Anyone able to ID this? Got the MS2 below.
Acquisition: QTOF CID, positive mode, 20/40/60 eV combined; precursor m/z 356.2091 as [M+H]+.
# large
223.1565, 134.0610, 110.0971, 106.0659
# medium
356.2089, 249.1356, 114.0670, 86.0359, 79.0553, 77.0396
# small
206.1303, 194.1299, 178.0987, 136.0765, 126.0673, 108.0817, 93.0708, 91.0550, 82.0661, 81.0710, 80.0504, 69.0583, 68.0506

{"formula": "C19H25N5O2", "rdbe": "10", "smiles": "CCn1c(C2C(C3CC3)CCN2C(=O)c2[nH]ccc2C2CC2)n[nH]c1=O"}
